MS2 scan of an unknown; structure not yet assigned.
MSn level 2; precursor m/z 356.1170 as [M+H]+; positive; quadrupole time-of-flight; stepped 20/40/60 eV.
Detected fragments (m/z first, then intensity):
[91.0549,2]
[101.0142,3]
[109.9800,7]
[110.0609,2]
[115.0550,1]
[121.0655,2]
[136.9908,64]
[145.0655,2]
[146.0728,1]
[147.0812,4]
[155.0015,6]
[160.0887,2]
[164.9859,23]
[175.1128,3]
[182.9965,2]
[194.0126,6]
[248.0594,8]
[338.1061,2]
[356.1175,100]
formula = C19H18ClN3O2
smiles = COc1cccc(C2CCN(C(=O)c3ncc(C#N)cc3Cl)CC2)c1
